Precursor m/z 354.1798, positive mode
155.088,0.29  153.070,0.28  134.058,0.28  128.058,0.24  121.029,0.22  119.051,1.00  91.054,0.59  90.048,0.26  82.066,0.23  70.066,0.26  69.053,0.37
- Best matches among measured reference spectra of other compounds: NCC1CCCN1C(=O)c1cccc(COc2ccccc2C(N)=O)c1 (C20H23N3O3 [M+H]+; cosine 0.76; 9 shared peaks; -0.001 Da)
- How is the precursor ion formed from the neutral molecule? [M+Na]+
- From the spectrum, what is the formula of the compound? C18H25N3O3
- Annotate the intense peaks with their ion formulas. 134.058 C6H9NNaO+, 128.058 C5H8N2O2+, 121.029 C7H5O2+, 119.051 C8H7O+, 91.054 C7H7+, 90.048 C7H6+, 82.066 C5H8N+, 70.066 C4H8N+
- SMILES: CC(C)(NC(=O)C1CCCN(C(=O)Cc2ccccc2)C1)C(N)=O
- Exam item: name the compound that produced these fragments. 2-methyl-2-{[1-(2-phenylacetyl)piperidin-3-yl]formamido}propanamide
- Instrument: Bruker timsTOF Pro 2
- Collision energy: 60 eV
- Collision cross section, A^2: 177.4
